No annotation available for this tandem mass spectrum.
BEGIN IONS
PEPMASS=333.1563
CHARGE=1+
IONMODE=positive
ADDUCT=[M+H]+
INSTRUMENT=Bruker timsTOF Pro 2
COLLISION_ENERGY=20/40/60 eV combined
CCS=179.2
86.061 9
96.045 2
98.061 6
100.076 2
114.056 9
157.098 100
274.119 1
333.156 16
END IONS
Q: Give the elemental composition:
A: C16H20N4O4
Q: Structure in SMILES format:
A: CNC(=O)C1CN(Cc2nnc(-c3ccccc3OC)o2)CCO1
